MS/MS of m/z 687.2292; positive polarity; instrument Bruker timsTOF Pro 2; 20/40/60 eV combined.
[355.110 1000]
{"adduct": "[2M+Na]+", "formula": "C17H20N2O3S"}
